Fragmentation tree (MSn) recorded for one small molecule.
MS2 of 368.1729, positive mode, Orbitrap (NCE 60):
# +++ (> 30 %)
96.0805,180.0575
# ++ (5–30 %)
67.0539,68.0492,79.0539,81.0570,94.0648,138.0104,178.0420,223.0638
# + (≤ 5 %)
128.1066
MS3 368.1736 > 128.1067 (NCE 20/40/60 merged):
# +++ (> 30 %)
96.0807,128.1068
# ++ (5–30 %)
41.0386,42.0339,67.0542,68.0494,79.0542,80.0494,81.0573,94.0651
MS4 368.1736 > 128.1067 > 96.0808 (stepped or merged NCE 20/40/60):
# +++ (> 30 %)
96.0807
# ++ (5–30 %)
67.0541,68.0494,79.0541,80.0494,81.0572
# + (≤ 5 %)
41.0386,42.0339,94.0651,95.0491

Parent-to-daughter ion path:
C18H27ClN3O3+ -(C11H13ClN2O2)-> C7H14NO+ -(CH4O)-> C6H10N+
1. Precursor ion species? [M+H]+
2. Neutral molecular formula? C18H26ClN3O3
3. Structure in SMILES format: COCC1(O)CCN(C(=O)NC2CCN(c3cccc(Cl)c3)C2)CC1
